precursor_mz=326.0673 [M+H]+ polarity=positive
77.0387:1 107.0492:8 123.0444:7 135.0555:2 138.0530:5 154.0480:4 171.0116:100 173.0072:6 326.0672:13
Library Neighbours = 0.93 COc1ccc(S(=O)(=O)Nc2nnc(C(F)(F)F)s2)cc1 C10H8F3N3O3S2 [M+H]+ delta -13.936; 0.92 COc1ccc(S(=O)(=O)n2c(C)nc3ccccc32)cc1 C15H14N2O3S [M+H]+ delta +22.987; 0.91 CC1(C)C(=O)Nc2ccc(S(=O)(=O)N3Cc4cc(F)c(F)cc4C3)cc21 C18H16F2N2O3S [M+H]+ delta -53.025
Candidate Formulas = C12H14F3NO4S (+1.4 ppm), C9H15F4NO5S (-2.1 ppm), C10H12ClN9S (-7.6 ppm); 78 CHNOPSFCl formulas within 10 ppm
Formula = C12H14F3NO4S
Smiles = COc1ccc(S(=O)(=O)N2CCC(O)(C(F)(F)F)C2)cc1
Instrument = Bruker timsTOF Pro 2
Collision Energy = 20 eV
Ccs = 162.8
